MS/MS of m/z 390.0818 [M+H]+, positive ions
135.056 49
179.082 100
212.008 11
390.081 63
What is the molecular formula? C18H20BrN3O2
Best-matching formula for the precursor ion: C18H21BrN3O2+
Assigned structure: CC1Cc2c(C(=O)N3CCc4cc(Br)ccc4C3)n[nH]c2C(C)O1
Instrument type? Bruker timsTOF Pro 2
Which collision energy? 20/40/60 eV combined
CCS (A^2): 186.9
